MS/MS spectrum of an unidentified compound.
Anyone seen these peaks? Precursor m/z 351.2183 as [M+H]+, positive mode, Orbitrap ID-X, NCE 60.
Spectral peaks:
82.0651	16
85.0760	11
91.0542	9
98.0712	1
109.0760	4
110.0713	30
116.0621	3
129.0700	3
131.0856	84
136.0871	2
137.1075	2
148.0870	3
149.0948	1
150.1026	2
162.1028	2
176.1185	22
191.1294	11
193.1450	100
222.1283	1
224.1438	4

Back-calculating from [M+H]+, 351.2183 - 1.0073 yields a neutral mass of 350.2110 Da.
Considering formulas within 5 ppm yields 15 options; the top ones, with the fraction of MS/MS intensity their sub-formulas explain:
C21H26N4O +1.0 ppm, 100%
C11H24F2N10O +2.2 ppm, 60%
C18H27FN4O2 -2.2 ppm, 98%
C11H27FN10S -4.2 ppm, 60%
C16H26F4N4 +4.8 ppm, 58%
Fragment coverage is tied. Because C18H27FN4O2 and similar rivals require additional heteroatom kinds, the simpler C21H26N4O is chosen (+1.0 ppm; RDBE 11).
Annotated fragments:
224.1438 C16H18N+, loss of C5H9N3O
193.1450 C10H17N4+, loss of C11H10O
191.1294 C10H15N4+, loss of C11H12O
176.1185 C10H14N3+, loss of C11H13NO
131.0856 C10H11+, loss of C11H16N4O
116.0621 C9H8+, loss of C12H19N4O
110.0713 C5H8N3+, loss of C16H19NO
91.0542 C7H7+, loss of C14H20N4O; benzyl/tropylium
82.0651 C5H8N+, loss of C16H19N3O
Each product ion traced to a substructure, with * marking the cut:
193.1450 *N1CCC(c2nnc3n2CCC3)CC1
191.1294 *N1CCC(c2nnc3n2CCC3)CC1
176.1185 *CCC(CC*)c1nnc2n1CCC2
131.0856 *Cc1ccc2c(c1)CCC2
Spectrum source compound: O=C(Cc1ccc2c(c1)CCC2)N1CCC(c2nnc3n2CCC3)CC1, C21H26N4O.
